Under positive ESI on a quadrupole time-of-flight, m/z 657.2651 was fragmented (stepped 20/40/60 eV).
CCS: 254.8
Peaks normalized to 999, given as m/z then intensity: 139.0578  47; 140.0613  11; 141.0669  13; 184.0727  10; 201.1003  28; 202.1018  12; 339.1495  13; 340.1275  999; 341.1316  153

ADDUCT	[2M+Na]+
NEUTRAL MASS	317.1376
FORMULA	C16H19N3O4
PRECURSOR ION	C32H38N6NaO8+
FRAGMENTS	340.1275 C16H19N3NaO4+
SMILES	CCOc1cccc(C(=O)N2CCOCC2c2nnc(C)o2)c1
